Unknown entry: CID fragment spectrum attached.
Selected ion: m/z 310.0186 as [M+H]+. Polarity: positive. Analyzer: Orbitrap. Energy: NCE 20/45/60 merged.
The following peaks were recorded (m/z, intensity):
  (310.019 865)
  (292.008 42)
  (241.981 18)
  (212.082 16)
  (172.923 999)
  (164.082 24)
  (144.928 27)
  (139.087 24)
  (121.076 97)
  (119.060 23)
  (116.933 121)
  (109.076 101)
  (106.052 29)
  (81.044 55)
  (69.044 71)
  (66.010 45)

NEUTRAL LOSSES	H2O (water) to 292.008
FORMULA	C12H12BrN3O2
NAME	1-{[1-(5-bromofuran-2-carbonyl)azetidin-3-yl]methyl}-1H-imidazole
SMILES	O=C(c1ccc(Br)o1)N1CC(Cn2ccnc2)C1
